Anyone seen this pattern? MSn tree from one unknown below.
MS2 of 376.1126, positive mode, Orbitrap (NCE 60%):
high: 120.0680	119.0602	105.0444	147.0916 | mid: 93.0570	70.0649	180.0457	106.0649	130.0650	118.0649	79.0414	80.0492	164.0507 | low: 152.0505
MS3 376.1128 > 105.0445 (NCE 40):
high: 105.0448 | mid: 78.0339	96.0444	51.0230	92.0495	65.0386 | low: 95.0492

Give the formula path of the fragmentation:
C18H19FN3O3S+ -(C12H14FNO3S)-> C6H5N2+
1. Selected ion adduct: [M+H]+
2. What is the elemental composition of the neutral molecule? C18H18FN3O3S
3. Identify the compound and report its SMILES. c1ncccc1C1CCCN1S(=O)(=O)c1cc2c(cc1F)NC(=O)CC2
4. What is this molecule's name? 7-fluoro-6-{[2-(pyridin-3-yl)pyrrolidin-1-yl]sulfonyl}-1,2,3,4-tetrahydroquinolin-2-one
